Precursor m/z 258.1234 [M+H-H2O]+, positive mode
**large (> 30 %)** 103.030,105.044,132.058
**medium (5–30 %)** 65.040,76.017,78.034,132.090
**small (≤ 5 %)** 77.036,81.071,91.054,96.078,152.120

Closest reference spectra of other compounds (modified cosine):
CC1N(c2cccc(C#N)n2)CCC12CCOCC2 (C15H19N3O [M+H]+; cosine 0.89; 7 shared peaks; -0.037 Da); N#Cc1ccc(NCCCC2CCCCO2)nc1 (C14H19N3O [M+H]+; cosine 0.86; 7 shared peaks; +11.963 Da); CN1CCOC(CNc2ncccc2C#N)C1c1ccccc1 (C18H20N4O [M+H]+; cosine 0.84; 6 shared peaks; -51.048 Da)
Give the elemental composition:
C14H17N3O3
Index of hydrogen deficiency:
8
Compound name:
3-[(4-cyanopyridin-2-yl)amino]-2-(oxan-4-yl)propanoic acid
Predicted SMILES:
N#Cc1ccnc(NCC(C(=O)O)C2CCOCC2)c1
Instrument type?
Bruker timsTOF Pro 2
Collision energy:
60 eV
CCS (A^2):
160.6
